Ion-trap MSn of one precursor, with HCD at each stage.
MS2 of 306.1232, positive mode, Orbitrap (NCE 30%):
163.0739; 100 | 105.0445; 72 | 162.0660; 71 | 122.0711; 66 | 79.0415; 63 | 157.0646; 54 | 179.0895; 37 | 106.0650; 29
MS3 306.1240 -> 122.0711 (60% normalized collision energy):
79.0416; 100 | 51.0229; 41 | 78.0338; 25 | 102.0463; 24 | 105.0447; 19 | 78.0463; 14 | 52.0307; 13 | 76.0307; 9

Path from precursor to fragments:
C18H16N3O2+ -(C12H8O2)-> C6H8N3+
Determine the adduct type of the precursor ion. [M+H]+. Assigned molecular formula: C18H15N3O2. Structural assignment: O=C(COc1cccc2ccccc12)NN=Cc1cccnc1. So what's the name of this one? 2-(1-Naphthyloxy)-N'-(3-pyridylmethylene)acethydrazide.
